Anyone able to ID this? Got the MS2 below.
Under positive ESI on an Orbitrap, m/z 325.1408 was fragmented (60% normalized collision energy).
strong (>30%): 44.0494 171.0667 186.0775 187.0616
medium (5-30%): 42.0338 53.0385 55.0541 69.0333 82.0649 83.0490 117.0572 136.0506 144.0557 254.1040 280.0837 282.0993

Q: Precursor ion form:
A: [M+H]+
Q: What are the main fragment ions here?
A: 282.0993 C14H12N5O2+, 254.1040 C13H12N5O+, 186.0775 C9H8N5+, 136.0506 C6H6N3O+, 44.0494 C2H6N+
Q: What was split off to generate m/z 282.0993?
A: C2H5N
Q: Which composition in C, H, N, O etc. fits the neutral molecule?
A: C16H16N6O2
Q: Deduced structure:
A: c1cnn(-c2cc(-c3noc(C45CNCC4COC5)n3)ccn2)c1
